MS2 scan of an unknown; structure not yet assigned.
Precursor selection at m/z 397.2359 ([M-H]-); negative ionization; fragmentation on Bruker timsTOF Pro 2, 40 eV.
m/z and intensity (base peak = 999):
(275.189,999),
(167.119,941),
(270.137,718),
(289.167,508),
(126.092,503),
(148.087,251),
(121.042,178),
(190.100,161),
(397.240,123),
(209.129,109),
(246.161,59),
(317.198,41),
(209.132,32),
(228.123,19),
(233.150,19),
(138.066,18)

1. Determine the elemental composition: C21H30N6O2
2. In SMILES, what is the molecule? CCCC1(C(=O)NC2CN(C(=O)CCc3cn[nH]c3)CC2c2cncn2C)CC1
